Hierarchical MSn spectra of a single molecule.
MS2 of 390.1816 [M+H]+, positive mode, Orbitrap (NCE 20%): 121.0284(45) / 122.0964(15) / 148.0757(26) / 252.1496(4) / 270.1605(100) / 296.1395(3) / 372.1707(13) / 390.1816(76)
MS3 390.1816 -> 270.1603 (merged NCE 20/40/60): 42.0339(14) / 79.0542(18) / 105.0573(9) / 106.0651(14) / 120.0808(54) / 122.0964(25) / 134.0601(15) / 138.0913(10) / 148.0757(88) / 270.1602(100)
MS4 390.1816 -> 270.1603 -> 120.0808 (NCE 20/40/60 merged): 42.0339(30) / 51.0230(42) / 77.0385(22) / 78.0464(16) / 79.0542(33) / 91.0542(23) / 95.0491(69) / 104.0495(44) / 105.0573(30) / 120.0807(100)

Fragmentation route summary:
C23H24N3O3+ -(C7H4O2)-> C16H20N3O+ -(C8H10N2O)-> C8H10N+
{"formula": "C23H23N3O3", "smiles": "Cc1ccc(NC(=O)c2cccc(N(C)C)c2)cc1NC(=O)c1ccc(O)cc1"}
